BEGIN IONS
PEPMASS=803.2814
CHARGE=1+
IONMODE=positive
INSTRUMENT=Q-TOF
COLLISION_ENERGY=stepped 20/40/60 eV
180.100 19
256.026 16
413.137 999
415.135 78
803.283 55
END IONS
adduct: [2M+Na]+
formula: C19H23ClN4O3
